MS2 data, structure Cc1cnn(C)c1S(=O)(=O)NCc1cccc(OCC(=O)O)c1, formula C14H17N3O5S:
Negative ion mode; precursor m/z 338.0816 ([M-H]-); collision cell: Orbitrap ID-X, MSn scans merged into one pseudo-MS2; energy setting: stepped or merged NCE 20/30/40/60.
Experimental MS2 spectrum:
61.9705 = 4 [NOS-], 63.9624 = 11 [O2S-], 64.9702 = 16 [HO2S-], 68.0505 = 2, 77.9654 = 50 [NO2S-], 79.9811 = 7 [H2NO2S-], 93.0346 = 2 [C6H5O-], 95.0614 = 2 [C5H7N2-], 118.0300 = 10 [C7H4NO-], 120.0456 = 4 [C7H6NO-],
174.0341 = 100 [C5H8N3O2S-], 280.0760 = 89 [C12H14N3O3S-], 294.0918 = 3 [C13H16N3O3S-], 338.0818 = 23 [C14H16N3O5S-]
